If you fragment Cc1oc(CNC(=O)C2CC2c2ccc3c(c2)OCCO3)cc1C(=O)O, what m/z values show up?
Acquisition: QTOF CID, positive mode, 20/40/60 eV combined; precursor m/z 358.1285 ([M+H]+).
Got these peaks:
LESS ABUNDANT (5-30%): [79.018 [C5H3O+]	131.050 [C9H7O+]	175.076 [C11H11O2+]	178.050 [C9H8NO3+]	340.118 [C19H18NO5+]]
ABUNDANT (>30%): [121.029 [C7H5O2+]	139.040 [C7H7O3+]	203.071 [C12H11O3+]]
CCS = 184.4
